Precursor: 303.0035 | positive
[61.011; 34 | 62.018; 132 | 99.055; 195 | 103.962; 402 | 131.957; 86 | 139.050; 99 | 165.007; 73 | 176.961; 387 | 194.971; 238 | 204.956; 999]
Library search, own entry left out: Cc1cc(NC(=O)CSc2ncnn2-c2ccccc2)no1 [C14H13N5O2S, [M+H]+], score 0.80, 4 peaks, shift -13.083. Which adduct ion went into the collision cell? [M+H]+. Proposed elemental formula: C9H10N4O2S3. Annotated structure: CSc1nsc(SCC(=O)Nc2cc(C)on2)n1. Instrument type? Orbitrap ID-X. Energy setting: NCE 30%.
